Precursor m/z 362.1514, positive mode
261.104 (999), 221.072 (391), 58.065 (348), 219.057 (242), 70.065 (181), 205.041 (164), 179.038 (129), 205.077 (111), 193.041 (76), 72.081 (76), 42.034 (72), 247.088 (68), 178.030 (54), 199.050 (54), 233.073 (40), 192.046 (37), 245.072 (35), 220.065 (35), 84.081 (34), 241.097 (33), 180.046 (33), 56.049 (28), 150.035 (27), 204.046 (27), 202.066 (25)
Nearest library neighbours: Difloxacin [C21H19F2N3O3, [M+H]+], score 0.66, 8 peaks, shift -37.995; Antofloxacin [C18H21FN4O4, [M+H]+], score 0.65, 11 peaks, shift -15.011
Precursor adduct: [M+H]+
Formula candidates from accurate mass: C19H24NO4P (-0.5 ppm), C18H20FN3O4 (+0.9 ppm), C14H24F4NO3P (+3.1 ppm), C15H27ClF3NOS (-3.5 ppm); 38 CHNOPSFCl formulas within 5 ppm
Formula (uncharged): C18H20FN3O4
What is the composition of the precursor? C18H21FN3O4+
Give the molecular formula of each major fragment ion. 261.104 C14H14FN2O2+; 221.072 C11H10FN2O2+; 219.057 C11H8FN2O2+; 205.077 C11H10FN2O+; 205.041 C10H6FN2O2+; 179.038 C9H6FNO2+; 70.065 C4H8N+; 58.065 C3H8N+
What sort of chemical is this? Quinolines and derivatives / Quinoline carboxylic acids
Putative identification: Levofloxacin
Output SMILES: C1CN(C)CCN1c1c(F)cc2c(=O)c(C(=O)O)cn3c2c1OCC3C
Occurrence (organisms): Streptomyces hygroscopicus
MS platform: Orbitrap ID-X
Collision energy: 60% (normalized)
